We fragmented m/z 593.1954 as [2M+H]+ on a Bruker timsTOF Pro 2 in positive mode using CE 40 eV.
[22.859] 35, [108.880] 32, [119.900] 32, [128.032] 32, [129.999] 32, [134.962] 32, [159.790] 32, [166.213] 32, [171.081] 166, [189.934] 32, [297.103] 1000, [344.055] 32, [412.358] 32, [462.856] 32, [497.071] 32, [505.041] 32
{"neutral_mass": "296.0928", "formula": "C14H17ClN2O3", "smiles": "O=C(O)CCN1CCN(Cc2ccc(Cl)cc2)C(=O)C1", "name": "3-{4-[(4-chlorophenyl)methyl]-3-oxopiperazin-1-yl}propanoic acid"}
